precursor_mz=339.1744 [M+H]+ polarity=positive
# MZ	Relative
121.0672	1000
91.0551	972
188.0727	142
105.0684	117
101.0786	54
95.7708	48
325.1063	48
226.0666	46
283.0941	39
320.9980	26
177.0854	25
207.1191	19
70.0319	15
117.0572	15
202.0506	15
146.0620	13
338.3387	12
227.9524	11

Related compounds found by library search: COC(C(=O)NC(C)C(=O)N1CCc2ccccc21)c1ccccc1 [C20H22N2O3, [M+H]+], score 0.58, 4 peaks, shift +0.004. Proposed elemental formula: C17H26N2O3S. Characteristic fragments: 91.0551 = benzyl/tropylium. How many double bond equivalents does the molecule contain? 6. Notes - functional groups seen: methoxy; sulfonamide; benzene ring. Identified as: N-cyclopropyl-N-[(2-methoxyphenyl)methyl]azepane-1-sulfonamide. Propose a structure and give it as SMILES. COc1ccccc1CN(C1CC1)S(=O)(=O)N1CCCCCC1. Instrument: Bruker timsTOF Pro 2. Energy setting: 20/40/60 eV combined. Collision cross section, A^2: 260.8.
